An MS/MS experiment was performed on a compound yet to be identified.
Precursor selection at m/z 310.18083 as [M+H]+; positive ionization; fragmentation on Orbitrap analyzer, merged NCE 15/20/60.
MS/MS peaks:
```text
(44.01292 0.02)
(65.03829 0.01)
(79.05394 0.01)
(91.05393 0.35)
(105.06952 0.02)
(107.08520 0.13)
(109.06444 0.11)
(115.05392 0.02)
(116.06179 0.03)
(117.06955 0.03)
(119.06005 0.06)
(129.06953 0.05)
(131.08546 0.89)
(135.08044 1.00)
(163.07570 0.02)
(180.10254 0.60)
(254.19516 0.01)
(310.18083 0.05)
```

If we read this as [M+H]+, the neutral should be 310.18083 - 1.0073 = 309.1736 Da.
The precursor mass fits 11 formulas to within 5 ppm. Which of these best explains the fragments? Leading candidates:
C13H23N7S 0.0 ppm, 66%
C14H29Cl2N3 -1.0 ppm, 30%
C17H24FNO3 -1.5 ppm, 98%
C20H23NO2 +2.2 ppm, 98%
C15H24ClN5 +4.9 ppm, 77%
Coverage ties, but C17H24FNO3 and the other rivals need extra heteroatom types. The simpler C20H23NO2 is right (+2.2 ppm; RDBE 10).
Going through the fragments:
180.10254 C10H14NO2+, loss of C10H10
135.08044 C9H11O+, loss of C11H13NO
131.08546 C10H11+, loss of C10H13NO2
129.06953 C10H9+, loss of C10H15NO2
109.06444 C7H9O+, loss of C13H15NO
107.08520 C8H11+, loss of C12H13NO2
91.05393 C7H7+, loss of C13H17NO2; benzyl/tropylium
Substructures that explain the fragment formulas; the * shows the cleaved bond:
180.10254 *NC(=O)C(C)Oc1cccc(C)c1
135.08044 *C(C)Oc1cccc(C)c1
131.08546 *C1CCCc2ccccc21
129.06953 *C1CCCc2ccccc21
What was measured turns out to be c1cccc2c1CCCC2NC(=O)C(C)Oc1cccc(C)c1, i.e. C20H23NO2.
